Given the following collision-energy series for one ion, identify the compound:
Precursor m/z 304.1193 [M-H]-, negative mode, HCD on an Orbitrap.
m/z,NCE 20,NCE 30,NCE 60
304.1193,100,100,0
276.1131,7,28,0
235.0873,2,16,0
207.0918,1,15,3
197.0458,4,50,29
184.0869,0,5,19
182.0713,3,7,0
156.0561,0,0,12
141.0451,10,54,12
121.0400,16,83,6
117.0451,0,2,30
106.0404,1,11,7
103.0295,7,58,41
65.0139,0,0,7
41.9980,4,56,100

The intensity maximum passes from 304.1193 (C17H14N5O-) at low energy to 41.9980 (CNO-) at high energy.
1. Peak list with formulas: 197.0458 C10H5N4O-; 184.0869 C11H10N3-; 141.0451 C9H5N2-; 121.0400 C6H5N2O-; 106.0404 C5H4N3-; 103.0295 C6H3N2-; 41.9980 CNO-
2. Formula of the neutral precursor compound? C17H15N5O
3. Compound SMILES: Cc1cn(-c2ccccc2)nc1C=NNC(=O)c1ccncc1
